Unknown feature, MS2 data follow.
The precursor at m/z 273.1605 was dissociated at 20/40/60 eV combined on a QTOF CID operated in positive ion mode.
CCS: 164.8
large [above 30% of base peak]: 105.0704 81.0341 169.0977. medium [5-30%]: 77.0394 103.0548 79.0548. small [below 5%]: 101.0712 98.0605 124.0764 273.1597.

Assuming [M+H]+, subtracting the adduct gives 273.1605 - 1.0073 = 272.1532 Da for the neutral.
Candidates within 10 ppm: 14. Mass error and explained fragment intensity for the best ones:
C13H21FN2O3 -1.5 ppm, 94%
C16H20N2O2 +2.7 ppm, 100%
C9H17FN8O +8.4 ppm, 100%
C13H24N2O2S -9.6 ppm, 94%
Tie-break: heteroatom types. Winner C16H20N2O2 (+2.7 ppm, RDBE 8); runner-up C9H17FN8O needs more element kinds.
Annotated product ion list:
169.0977 C8H13N2O2+, loss of C8H8
105.0704 C8H9+, loss of C8H12N2O2
103.0548 C8H7+, loss of C8H14N2O2
101.0712 C4H9N2O+, loss of C12H12O
81.0341 C5H5O+, loss of C11H16N2O
79.0548 C6H7+, loss of C10H14N2O2
77.0394 C6H5+, loss of C10H16N2O2; phenyl
Here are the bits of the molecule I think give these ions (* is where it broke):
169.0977 *N(C)CC(=O)NCc1ccco1
105.0704 *C(C)c1ccccc1
103.0548 *C(C)c1ccccc1
101.0712 *CNC(=O)CN(*)C
Solution: N-[(furan-2-yl)methyl]-2-[methyl(1-phenylethyl)amino]acetamide (C16H20N2O2), SMILES CC(c1ccccc1)N(C)CC(=O)NCc1ccco1.
